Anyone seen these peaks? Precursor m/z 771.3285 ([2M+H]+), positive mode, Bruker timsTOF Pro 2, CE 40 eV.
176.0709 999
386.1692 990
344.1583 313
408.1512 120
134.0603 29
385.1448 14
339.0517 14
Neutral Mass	385.1613
Formula	C18H22F3N3O3
Fragments	344.1583 C16H21F3N3O2+, 176.0709 C10H10NO2+
Smiles	O=C(C)Nc1cc(C(=O)NCC2CCN(C(=O)C(F)(F)F)CC2)ccc1C
